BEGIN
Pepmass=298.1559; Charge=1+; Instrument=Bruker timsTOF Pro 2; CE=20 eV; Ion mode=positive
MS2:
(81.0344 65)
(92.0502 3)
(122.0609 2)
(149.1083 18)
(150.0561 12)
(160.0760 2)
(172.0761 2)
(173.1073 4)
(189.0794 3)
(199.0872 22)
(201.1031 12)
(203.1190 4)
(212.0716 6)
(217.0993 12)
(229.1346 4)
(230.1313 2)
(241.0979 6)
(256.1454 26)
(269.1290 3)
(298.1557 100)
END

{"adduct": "[M+H]+", "formula": "C17H19N3O2", "smiles": "O=C1CC(NCc2ccco2)C(c2cccnc2)N1C1CC1"}
